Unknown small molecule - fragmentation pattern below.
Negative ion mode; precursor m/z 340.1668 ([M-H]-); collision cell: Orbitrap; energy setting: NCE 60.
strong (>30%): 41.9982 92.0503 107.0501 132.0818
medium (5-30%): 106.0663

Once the [M-H]- adduct is accounted for, M = 340.1668 + 1.0073 = 341.1741 Da.
5 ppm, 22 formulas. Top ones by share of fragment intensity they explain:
C19H23N3O3 +0.4 ppm, 100%
C12H23N9OS -1.6 ppm, 100%
C14H24ClN7O +2.9 ppm, 100%
C16H24FN3O4 -3.0 ppm, 100%
C13H24N7O2P +3.4 ppm, 100%
Coverage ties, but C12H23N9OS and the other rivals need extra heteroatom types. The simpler C19H23N3O3 is right (+0.4 ppm; RDBE 10).
Annotated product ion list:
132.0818 C9H10N-, loss of C10H12N2O3
107.0501 C7H7O-, loss of C12H15N3O2
106.0663 C7H8N-, loss of C12H14N2O3
92.0503 C6H6N-, loss of C13H16N2O3
41.9982 CNO-, loss of C18H22N2O2; cyanate
Bond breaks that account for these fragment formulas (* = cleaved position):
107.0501 *Oc1cccc(C)c1
92.0503 *c1ccc(C)nc1
Spectrum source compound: Cc1cccc(OCC(=O)NCCCNC(=O)c2ccc(C)nc2)c1, C19H23N3O3.
